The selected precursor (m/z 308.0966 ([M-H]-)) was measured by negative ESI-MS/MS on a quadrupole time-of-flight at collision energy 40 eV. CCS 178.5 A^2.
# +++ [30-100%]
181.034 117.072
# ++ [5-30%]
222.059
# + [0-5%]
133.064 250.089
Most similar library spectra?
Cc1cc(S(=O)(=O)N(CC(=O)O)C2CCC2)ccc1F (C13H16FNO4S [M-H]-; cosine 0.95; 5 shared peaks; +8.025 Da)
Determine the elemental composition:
C15H19NO4S
Write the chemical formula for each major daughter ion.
222.059 C11H12NO2S-; 181.034 C9H9O2S-; 117.072 C9H9-
The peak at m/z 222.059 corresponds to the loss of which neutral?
C4H6O2
Total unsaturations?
7
Q: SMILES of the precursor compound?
OC(=O)CN(C1CCC1)S(=O)(=O)c1ccc2c(c1)CCC2
